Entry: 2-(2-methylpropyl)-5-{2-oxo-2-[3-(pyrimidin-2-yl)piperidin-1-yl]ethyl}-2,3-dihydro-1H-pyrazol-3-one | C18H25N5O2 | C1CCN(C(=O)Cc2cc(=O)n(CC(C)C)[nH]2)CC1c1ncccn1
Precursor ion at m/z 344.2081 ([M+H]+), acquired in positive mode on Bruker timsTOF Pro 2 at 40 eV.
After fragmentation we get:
135.0925 <999> [C8H11N2+];
164.1187 <872> [C9H14N3+];
125.0354 <687> [C5H5N2O2+];
181.0972 <513> [C9H13N2O2+];
97.0402 <379> [C4H5N2O+];
153.1032 <334> [C8H13N2O+];
121.0657 <142>;
147.0917 <69> [C9H11N2+];
107.0596 <67> [C6H7N2+];
121.0297 <42>;
111.0549 <40> [C5H7N2O+];
149.0618 <35>;
93.0706 <34>;
95.0606 <27> [C5H7N2+];
162.1024 <26> [C9H12N3+]
Ion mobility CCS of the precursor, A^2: 185.3
